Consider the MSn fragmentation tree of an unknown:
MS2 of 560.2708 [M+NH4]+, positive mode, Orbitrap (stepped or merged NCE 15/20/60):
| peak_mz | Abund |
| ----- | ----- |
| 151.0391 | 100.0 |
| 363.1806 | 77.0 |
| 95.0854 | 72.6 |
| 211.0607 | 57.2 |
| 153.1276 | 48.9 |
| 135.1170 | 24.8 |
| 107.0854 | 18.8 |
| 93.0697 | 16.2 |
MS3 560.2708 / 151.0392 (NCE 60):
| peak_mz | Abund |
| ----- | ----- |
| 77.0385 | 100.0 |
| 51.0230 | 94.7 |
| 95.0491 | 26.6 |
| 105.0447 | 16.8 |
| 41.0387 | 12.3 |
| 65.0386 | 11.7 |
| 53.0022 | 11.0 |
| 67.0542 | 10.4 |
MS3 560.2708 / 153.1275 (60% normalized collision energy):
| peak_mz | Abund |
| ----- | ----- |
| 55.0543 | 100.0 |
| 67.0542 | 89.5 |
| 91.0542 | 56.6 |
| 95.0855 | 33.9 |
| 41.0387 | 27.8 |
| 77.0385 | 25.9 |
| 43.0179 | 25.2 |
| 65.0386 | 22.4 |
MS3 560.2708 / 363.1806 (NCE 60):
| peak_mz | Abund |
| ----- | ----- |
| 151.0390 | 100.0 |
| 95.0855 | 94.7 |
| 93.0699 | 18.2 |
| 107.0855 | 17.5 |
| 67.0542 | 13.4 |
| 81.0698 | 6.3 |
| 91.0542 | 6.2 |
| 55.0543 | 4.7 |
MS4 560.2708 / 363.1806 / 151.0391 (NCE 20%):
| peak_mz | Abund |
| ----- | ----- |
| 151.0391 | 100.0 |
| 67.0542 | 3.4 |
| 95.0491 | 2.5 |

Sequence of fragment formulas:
C26H42NO12+, minus C18H35NO9 gives C8H7O3+
C26H42NO12+, minus C6H15NO6 gives C20H27O6+, minus C12H20O3 gives C8H7O3+
Question: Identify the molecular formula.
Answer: C26H38O12
Question: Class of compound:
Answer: Carbohydrates and carbohydrate conjugates
Question: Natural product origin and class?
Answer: Terpenoids; Monoterpenoids
Question: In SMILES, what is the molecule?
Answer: CC=C1C(OC2OC(CO)C(O)C(O)C2O)OC=C2C(=O)OC3CC(C(C)CO)C(COC(=O)CC21)C3C
Question: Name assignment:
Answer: Jasminin
Question: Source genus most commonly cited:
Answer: Jasminum
